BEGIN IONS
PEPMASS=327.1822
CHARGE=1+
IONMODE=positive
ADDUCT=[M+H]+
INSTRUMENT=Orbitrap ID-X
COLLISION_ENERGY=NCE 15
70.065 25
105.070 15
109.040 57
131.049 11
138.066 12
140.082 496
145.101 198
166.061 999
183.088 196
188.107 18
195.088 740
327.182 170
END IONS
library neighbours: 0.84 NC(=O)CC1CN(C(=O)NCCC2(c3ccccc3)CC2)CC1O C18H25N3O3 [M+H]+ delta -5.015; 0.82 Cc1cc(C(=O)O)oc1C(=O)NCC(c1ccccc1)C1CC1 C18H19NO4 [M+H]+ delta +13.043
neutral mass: 326.1743
formula: C18H22N4O2
smiles: CC1(C)CN(C(=O)NCc2nc(C3CC3)no2)C1c1ccccc1
